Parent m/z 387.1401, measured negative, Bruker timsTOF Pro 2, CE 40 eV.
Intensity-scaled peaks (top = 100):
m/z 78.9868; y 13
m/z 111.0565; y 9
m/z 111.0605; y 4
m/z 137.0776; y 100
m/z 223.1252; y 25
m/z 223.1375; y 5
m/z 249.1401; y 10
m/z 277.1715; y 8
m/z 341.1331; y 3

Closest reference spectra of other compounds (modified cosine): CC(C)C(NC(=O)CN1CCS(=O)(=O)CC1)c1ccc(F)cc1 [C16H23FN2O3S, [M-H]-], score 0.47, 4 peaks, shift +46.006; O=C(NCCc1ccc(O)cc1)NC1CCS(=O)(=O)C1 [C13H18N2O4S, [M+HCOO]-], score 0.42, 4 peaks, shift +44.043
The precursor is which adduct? [M+HCOO]-
Assigned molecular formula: C16H23FN2O3S
Peak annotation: 223.1252 C12H16FN2O-; 137.0776 C9H10F-; 78.9868 CH3O2S-
Substructures: amide; sulfone; tertiary amine; benzene ring; aryl fluoride
What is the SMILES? CCC(C(=O)NCCN1CCS(=O)(=O)CC1)c1ccc(F)cc1
What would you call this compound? N-[2-(1,1-dioxo-1lambda6-thiomorpholin-4-yl)ethyl]-2-(4-fluorophenyl)butanamide
